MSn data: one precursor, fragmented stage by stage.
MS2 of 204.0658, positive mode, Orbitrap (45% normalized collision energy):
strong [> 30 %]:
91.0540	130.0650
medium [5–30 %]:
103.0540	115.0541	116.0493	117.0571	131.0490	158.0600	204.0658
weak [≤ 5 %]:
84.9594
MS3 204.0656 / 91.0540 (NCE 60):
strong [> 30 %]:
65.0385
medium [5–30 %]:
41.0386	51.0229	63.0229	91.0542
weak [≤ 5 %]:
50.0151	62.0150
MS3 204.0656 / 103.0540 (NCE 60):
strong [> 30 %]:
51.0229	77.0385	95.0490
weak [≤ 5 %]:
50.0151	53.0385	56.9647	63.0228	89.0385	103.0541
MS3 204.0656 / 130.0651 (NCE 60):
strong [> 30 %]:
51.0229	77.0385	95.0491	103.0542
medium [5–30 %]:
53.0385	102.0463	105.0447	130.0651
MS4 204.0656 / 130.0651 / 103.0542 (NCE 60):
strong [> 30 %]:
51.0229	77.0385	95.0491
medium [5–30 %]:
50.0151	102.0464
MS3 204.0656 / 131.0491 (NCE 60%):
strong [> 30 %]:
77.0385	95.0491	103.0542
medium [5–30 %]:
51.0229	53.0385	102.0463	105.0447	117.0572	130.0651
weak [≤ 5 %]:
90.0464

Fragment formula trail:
C11H10NO3+, minus C4H3NO3 gives C7H7+
C11H10NO3+, minus C2H2O3 gives C9H8N+, minus CHN gives C8H7+
{"adduct": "[M+H]+", "formula": "C11H9NO3", "smiles": "O=C(O)c1ncc(Cc2ccccc2)o1"}
